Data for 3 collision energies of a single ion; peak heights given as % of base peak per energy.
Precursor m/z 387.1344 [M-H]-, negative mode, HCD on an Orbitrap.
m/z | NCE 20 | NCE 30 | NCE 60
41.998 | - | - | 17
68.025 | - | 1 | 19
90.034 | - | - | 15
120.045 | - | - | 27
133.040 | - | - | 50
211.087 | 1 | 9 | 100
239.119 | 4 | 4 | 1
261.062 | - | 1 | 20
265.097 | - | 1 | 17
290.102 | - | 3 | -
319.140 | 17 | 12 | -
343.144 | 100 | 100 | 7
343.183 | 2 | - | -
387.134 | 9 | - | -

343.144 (C22H19N2O2-) rules the low-energy spectrum, and 211.087 (C13H11N2O-) rules the high-energy one.
FORMULA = C23H20N2O4
SMILES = O=C(CCc1ccccc1)Nc1cccc(NC(=O)c2ccccc2C(=O)O)c1
